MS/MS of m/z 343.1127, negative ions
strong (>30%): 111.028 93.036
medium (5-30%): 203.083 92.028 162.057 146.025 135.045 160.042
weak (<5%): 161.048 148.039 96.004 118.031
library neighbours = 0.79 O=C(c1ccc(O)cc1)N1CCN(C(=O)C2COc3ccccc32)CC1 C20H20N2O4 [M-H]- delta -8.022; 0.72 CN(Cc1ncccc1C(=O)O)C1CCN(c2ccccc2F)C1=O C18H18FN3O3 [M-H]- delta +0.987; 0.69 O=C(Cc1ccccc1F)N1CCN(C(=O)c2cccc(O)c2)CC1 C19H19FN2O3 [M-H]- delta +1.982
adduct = [M-H]-
candidate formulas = C16H14F2N6O (+0.8 ppm), C18H20N2O3S (+1.5 ppm), C15H30Cl2S2 (+9.8 ppm); 82 CHNOPSFCl formulas within 10 ppm
formula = C18H20N2O3S
smiles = O=C(c1ccc(CC)s1)N1CCN(C(=O)c2cccc(O)c2)CC1
instrument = Bruker timsTOF Pro 2
collision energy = 60 eV
ccs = 195.0
